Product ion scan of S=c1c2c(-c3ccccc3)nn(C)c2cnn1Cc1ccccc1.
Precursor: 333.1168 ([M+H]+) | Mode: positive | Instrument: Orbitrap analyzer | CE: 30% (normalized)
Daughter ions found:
+++ [30-100%]: [91.054	123.026]
++ [5-30%]: [44.979	255.070	333.116]
+ [0-5%]: [211.098]
